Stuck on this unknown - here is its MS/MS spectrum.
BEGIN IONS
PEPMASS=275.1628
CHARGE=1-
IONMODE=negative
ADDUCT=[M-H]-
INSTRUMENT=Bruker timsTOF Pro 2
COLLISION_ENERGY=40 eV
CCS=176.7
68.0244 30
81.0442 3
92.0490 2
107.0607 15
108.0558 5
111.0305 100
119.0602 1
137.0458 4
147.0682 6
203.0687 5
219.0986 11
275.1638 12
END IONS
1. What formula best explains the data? C13H20N6O
2. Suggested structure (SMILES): Cc1nn(C(C)(C)C)cc1C(C)NC(=O)c1c[nH]nn1
